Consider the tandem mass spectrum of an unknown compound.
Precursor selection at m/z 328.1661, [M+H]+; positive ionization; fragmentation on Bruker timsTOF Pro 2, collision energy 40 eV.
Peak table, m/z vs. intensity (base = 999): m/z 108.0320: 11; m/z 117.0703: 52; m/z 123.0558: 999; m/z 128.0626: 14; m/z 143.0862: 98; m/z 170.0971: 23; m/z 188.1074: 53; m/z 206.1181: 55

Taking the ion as [M+H]+, the neutral mass is 328.1661 - 1.0073 = 327.1588 Da.
Only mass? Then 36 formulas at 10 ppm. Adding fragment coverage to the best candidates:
C18H21N3O3 +1.6 ppm, 100%
C12H22N7O2P +4.8 ppm, 100%
C11H18FN9O2 +6.3 ppm, 100%
Result: C18H21N3O3 (+1.6 ppm, RDBE 10). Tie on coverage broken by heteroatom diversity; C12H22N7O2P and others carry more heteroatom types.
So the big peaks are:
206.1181 C12H16NO2+, loss of C6H6N2O
188.1074 C12H14NO+, loss of C6H8N2O2
143.0862 C11H11+, loss of C7H11N3O3
123.0558 C6H7N2O+, loss of C12H15NO2
117.0703 C9H9+, loss of C9H13N3O3
The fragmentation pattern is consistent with C1CC(c2ccccc2C(=O)O)CCN1C(=O)c1cc(CC)[nH]n1, formula C18H21N3O3.
